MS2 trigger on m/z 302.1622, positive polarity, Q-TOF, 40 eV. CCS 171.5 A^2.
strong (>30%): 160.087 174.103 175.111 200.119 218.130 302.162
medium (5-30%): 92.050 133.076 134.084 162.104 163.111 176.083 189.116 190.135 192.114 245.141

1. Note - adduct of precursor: [M+H]+
2. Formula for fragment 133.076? C8H9N2+
3. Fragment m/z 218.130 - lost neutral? C3H4N2O
4. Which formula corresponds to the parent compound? C15H19N5O2
5. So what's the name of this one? (3S,5R)-1-(2-cyclopropyl-6-methylpyrimidin-4-yl)-5-(3-methyl-1,2,4-oxadiazol-5-yl)pyrrolidin-3-ol
6. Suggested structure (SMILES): c1c(C)nc(C2CC2)nc1N1CC(O)CC1c1nc(C)no1
